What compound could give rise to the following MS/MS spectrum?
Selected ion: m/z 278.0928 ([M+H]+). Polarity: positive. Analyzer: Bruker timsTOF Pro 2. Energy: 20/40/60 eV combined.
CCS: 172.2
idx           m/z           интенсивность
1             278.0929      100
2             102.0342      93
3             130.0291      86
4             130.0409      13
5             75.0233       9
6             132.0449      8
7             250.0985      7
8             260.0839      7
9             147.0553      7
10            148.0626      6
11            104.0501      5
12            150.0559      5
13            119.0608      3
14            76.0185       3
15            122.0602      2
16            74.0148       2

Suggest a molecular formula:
C16H11N3O2
What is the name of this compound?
4-cyano-N-(2-oxo-2,3-dihydro-1H-indol-5-yl)benzamide
Putative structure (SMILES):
C1(=O)Cc2cc(NC(=O)c3ccc(C#N)cc3)ccc2N1
